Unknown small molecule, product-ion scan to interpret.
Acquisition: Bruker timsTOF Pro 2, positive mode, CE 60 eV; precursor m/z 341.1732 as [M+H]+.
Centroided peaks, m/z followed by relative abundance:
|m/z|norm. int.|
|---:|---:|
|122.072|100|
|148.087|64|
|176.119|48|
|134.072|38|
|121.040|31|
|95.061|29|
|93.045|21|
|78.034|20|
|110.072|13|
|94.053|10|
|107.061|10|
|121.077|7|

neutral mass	340.1648
precursor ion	C17H21N6O2+
fragments	176.119 C10H14N3+, 148.087 C8H10N3+, 134.072 C7H8N3+, 122.072 C6H8N3+, 121.040 C6H5N2O+
formula	C17H20N6O2
rdbe	11
groups	amide, aniline nitrogen, pyridine, pyrrolidine
smiles	Cc1ccc(NCC2CCCN2C(=O)c2ccc(C(N)=O)cn2)nn1
